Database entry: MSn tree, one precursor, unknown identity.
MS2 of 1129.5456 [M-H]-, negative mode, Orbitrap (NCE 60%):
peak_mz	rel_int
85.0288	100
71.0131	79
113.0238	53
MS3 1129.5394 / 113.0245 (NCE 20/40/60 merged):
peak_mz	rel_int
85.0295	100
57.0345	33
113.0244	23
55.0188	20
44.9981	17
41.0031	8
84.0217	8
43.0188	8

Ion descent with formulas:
C55H85O24-, minus C50H80O21 gives C5H5O3-
FORMULA: C55H86O24
NP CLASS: Terpenoids; Triterpenoids; Oleanane triterpenoids
SMILES: CC=C(C)C(=O)OC1C(O)C2(COC(C)=O)C(O)CC3(C)C(=CCC4C5(C)CCC(OC6OC(C(=O)O)C(OC7OC(CO)C(O)C(O)C7O)C(O)C6OC6OC(CO)C(O)C(O)C6O)C(C)(CO)C5CCC43C)C2CC1(C)C
REPORTED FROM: Aesculus chinensis, Aesculus hippocastanum
